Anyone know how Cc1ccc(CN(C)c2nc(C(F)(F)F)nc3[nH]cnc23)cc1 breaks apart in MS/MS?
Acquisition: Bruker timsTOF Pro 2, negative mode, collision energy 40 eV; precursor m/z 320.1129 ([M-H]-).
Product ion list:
+++ (above 30% of base peak): [117.021 186.016 214.035]
++ (5-30%): [290.079 320.113]
Ion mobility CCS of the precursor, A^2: 172.9
